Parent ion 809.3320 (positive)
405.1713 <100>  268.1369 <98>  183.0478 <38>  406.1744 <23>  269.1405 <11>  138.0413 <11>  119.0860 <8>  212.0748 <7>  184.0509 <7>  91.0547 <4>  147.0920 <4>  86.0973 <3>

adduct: [2M+H]+
formula: C18H24N6O3S
fragments: 268.1369 C14H22NO2S+, 183.0478 C9H11O2S+, 138.0413 C4H4N5O+, 119.0860 C9H11+, 91.0547 C7H7+
groups: sulfonamide; benzene ring
smiles: CC(C)CC(NS(=O)(=O)c1ccc(C(C)C)cc1)c1nc(-c2nnc[nH]2)no1
instrument: Bruker timsTOF Pro 2
collision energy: stepped 20/40/60 eV
ccs: 286.0
